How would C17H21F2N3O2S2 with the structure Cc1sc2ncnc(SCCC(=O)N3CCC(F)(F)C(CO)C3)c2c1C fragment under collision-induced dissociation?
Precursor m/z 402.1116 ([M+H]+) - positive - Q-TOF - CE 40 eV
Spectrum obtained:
                     mass    relative abundance [%]                       Ion
-----------------------------------------------------------------------------
                  197.021                       100
                  206.099                        55
                  152.089                        43                C6H12F2NO+
                  134.078                        17                 C6H10F2N+
                  114.072                        11                   C6H9FN+
                  199.017                        11
                  188.089                        10                C9H12F2NO+
                  163.033                         9
